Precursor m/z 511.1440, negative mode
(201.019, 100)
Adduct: [M+HCOO]-
Formula: C22H26O11
Fragments: 201.019 C11H5O4-
Smiles: CC(C)(OC1OC(CO)C(O)C(O)C1O)C(O)COc1c2ccoc2cc2oc(=O)ccc12
Reported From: Prangos pabularia
Instrument: Orbitrap ID-X
Collision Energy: NCE 15%
